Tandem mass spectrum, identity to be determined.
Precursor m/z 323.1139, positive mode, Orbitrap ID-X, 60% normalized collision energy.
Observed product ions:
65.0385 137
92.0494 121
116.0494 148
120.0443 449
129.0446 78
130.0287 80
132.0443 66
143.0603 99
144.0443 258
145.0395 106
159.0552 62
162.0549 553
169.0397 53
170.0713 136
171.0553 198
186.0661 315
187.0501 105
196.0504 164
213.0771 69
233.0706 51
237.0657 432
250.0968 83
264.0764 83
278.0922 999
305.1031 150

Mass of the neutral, [M+H]+ basis: 323.1139 - 1.0073 = 322.1066 Da
32 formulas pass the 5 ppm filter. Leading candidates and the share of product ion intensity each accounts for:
C17H14N4O3 +0.1 ppm, 100%
C11H15N8O2P +3.3 ppm, 77%
C10H11FN10O2 +4.9 ppm, 77%
Final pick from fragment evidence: C17H14N4O3, at +0.1 ppm, RDBE 13.
Assign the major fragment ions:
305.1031 C17H13N4O2+, loss of water (H2O)
196.0504 C11H6N3O+, loss of C6H9NO2
186.0661 C10H8N3O+, loss of C7H7NO2
171.0553 C10H7N2O+, loss of C7H8N2O2
170.0713 C10H8N3+, loss of C7H7NO3
120.0443 C7H6NO+, loss of C10H9N3O2
65.0385 C5H5+, loss of C12H10N4O3
Here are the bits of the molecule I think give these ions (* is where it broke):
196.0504 *C(=O)c1ccccc1Nc1ccnc(*)n1
186.0661 *c1ccnc(Nc2cccc(O)c2)n1
120.0443 *Nc1ccccc1C(*)=O
Spectrum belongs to 4-anilinopyrimidine 8c (C17H14N4O3); structure given as OC(=O)c1ccccc1Nc1ccnc(Nc2cccc(O)c2)n1.
